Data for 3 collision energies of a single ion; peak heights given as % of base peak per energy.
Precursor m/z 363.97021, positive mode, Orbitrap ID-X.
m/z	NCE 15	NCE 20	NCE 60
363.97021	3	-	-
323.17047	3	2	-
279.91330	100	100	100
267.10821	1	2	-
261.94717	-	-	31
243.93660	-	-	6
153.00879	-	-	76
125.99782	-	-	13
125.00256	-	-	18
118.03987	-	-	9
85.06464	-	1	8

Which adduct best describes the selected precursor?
[M+H]+
What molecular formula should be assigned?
C11H11ClIN3O
Connectivity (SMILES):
Clc1ccc2c(n1)c(I)nn2C1CCCCO1
